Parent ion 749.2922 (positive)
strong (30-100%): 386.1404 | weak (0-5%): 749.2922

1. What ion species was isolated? [2M+Na]+
2. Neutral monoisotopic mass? 363.1504
3. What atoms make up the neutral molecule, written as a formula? C19H25NO4S
4. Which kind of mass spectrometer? Bruker timsTOF Pro 2
5. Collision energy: 20 eV
6. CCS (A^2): 260.9
